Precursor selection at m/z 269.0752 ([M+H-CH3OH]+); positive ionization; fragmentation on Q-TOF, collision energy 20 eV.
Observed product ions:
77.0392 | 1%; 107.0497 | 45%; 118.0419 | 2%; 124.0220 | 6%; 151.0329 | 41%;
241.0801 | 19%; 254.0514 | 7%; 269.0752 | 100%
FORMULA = C16H16N2O2S
SMILES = CCc1cc(C#N)c(NC(=O)C(OC)c2ccccc2)s1
